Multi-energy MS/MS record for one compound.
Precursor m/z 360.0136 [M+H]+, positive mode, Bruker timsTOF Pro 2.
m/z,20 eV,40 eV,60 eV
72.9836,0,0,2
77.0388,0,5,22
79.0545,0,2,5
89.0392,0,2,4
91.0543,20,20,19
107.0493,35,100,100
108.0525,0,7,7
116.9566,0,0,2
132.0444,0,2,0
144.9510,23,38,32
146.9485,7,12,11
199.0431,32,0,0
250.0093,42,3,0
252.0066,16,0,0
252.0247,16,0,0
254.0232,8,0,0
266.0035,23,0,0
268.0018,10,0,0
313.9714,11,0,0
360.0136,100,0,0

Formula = C14H14ClNO4S2
Smiles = c1(Cl)ccc(C(=O)NCc2ccc(S(=O)(=O)CCO)cc2)s1
Name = 5-chloro-N-{[4-(2-hydroxyethanesulfonyl)phenyl]methyl}thiophene-2-carboxamide
